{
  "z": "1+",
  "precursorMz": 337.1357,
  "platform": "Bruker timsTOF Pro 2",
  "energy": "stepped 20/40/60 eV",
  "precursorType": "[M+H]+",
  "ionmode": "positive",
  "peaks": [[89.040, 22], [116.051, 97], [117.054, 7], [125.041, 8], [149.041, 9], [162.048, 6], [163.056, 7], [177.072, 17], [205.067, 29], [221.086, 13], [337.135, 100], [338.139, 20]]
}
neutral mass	336.1274
precursor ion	C20H18FN2O2+
formula	C20H17FN2O2
groups	amide; nitrile; benzene ring; aryl fluoride
smiles	N#Cc1ccc(CNC(=O)C2CC23CCOc2ccc(F)cc23)cc1
name	(2'S,4R)-N-[(4-cyanophenyl)methyl]-6-fluoro-2,3-dihydrospiro[1-benzopyran-4,1'-cyclopropane]-2'-carboxamide
